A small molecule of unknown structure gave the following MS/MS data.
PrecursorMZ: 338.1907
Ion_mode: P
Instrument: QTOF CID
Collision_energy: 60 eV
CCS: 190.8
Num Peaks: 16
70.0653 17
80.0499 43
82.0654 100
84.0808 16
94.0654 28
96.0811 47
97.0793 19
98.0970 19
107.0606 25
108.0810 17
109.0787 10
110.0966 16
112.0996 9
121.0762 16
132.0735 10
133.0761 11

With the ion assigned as [M+H]+, the free molecule has mass 338.1907 - 1.0073 = 337.1834.
28 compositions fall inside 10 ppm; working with C17H27N3O2S (+3.0 ppm; RDBE 6).
Reading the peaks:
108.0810 C7H10N+, loss of C10H18N2O2S
107.0606 C6H7N2+, loss of C11H21NO2S
98.0970 C6H12N+, loss of C11H16N2O2S
96.0811 C6H10N+, loss of C11H18N2O2S
94.0654 C6H8N+, loss of C11H20N2O2S
84.0808 C5H10N+, loss of C12H18N2O2S
82.0654 C5H8N+, loss of C12H20N2O2S
80.0499 C5H6N+, loss of C12H22N2O2S
70.0653 C4H8N+, loss of C13H20N2O2S; pyrrolinium (proline/pyrrolidine immonium)
Substructures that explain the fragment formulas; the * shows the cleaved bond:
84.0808 *C1CCC(*)N1C
82.0654 *C1CCC(*)N1C
Matched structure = 9-methyl-3-[6-(2-methylpropane-2-sulfonyl)pyridin-3-yl]-3,9-diazabicyclo[4.2.1]nonane, C17H27N3O2S, CN1C2CCC1CN(c1ccc(S(=O)(=O)C(C)(C)C)nc1)CC2
Stereo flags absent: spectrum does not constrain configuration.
